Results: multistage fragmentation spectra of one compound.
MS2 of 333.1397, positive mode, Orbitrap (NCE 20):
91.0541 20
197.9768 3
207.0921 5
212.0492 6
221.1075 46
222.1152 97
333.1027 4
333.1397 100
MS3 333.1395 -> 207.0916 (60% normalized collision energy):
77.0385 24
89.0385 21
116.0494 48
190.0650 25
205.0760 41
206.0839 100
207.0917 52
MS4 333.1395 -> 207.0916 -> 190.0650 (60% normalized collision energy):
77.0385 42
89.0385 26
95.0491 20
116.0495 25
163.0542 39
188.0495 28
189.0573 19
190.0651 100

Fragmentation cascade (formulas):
C21H18FN2O+ -(C7H7FO)-> C14H11N2+ -(H3N)-> C14H8N+
Q: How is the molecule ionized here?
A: [M+H]+
Q: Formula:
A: C21H17FN2O
Q: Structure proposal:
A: C(c1ccccc1)n1c(COc2ccc(F)cc2)nc2ccccc21
Q: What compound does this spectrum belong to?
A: 1-benzyl-2-[(4-fluorophenoxy)methyl]-1H-benzimidazole
